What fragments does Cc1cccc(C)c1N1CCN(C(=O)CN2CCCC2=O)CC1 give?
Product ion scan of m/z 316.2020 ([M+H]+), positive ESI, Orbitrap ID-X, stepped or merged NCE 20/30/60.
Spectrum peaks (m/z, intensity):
picco 98.0597 int. 1.00 C5H8NO+
picco 126.0548 int. 0.62 C6H8NO2+
picco 191.1543 int. 0.28 C12H19N2+
picco 70.0647 int. 0.22 C4H8N+
picco 316.2023 int. 0.22 C18H26N3O2+
picco 69.0331 int. 0.05 C4H5O+
picco 148.1117 int. 0.05 C10H14N+
